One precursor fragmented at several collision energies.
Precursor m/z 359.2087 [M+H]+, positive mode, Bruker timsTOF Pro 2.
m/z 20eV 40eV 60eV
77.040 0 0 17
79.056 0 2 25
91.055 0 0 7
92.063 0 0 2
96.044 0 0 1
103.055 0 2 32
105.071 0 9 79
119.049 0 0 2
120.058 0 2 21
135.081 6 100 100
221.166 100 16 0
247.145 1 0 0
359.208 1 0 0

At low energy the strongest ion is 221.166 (C13H21N2O+), but at high energy 135.081 (C9H11O+) outgrows it.
Question: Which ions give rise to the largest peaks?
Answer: 221.166 C13H21N2O+, 135.081 C9H11O+, 105.071 C8H9+, 103.055 C8H7+, 79.056 C6H7+, 77.040 C6H5+
Question: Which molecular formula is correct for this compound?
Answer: C19H26N4O3
Question: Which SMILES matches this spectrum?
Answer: COc1ccc(CCN2CCN(C(=O)NCc3cc(C)on3)CC2)cc1
